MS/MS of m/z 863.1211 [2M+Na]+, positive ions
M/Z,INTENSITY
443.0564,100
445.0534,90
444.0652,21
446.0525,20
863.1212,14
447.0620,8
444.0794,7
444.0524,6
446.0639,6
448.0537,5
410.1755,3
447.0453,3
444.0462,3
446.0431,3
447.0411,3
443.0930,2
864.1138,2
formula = C17H22Cl2N2O4S
instrument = Bruker timsTOF Pro 2
collision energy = 20 eV
